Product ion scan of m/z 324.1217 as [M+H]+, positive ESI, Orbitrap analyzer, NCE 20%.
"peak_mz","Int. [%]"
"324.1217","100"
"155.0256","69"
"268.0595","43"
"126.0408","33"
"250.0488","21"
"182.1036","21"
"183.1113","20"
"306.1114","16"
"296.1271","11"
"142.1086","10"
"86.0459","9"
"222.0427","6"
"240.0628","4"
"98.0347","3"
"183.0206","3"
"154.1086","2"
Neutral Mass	323.1149
Neutral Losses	H2O (water) to 306.1114; CO (carbon monoxide) to 296.1271; C4H8 (butene) to 268.0595
Formula	C14H18ClN5O2
Rdbe	8
Groups	amide, benzene ring, aryl chloride
Name	N-(2-butyl-2H-tetrazol-5-yl)-2-(4-chloro-2-methylphenoxy)acetamide
Smiles	CCCCn1nnc(NC(=O)COc2ccc(Cl)cc2C)n1
